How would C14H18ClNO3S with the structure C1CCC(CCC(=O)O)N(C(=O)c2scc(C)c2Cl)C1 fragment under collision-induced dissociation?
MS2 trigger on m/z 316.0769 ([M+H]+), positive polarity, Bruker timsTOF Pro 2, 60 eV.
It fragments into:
158.9673 ... 100.0 C6H4ClOS+;
130.9723 ... 20.8 C5H4ClS+;
96.0032 ... 3.3 C5H4S+;
94.9955 ... 6.6 C5H3S+;
87.0002 ... 15.3;
78.9407 ... 6.6
Collision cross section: 166.2
